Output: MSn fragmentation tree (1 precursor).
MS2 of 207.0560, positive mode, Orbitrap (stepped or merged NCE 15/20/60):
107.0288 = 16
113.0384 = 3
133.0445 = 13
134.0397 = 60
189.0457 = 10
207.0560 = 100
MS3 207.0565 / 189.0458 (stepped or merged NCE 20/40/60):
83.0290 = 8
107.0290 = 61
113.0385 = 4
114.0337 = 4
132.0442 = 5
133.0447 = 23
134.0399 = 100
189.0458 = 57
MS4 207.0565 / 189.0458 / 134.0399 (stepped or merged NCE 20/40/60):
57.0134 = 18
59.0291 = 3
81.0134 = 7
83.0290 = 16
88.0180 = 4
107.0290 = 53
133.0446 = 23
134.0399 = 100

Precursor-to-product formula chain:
C10H8FN2O2+, minus H2O gives C10H6FN2O+, minus C2HNO gives C8H5FN+
ADDUCT	[M+H]+
FORMULA	C10H7FN2O2
SMILES	O=C(O)c1cc(-c2ccccc2F)n[nH]1
